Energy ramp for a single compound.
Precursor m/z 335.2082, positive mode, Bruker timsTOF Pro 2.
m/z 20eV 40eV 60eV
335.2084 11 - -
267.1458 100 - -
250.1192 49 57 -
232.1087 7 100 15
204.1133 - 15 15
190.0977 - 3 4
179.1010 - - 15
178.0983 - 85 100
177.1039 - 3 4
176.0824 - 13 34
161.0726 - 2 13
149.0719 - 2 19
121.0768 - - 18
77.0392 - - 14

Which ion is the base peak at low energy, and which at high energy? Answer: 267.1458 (C12H19N4O3+) and 178.0983 (C9H12N3O+), respectively.
ADDUCT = [M+H]+
FORMULA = C17H26N4O3
SMILES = CC(OC1CCCC1)C(=O)N1CCCC(c2cc(C(N)=O)[nH]n2)C1
